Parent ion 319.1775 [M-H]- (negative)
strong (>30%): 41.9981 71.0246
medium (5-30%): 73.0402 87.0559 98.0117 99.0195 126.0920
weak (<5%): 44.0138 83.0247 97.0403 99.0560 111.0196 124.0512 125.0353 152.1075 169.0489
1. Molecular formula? C16H24N4O3
2. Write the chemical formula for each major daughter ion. 126.0920 C7H12NO-, 111.0196 C4H3N2O2-, 87.0559 C3H7N2O-, 71.0246 C2H3N2O-, 41.9981 CNO-
3. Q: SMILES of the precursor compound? CC(NC(=O)C1CCCCC1)C(=O)NCc1nc(C2CC2)no1
4. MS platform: Orbitrap ID-X
5. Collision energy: NCE 60
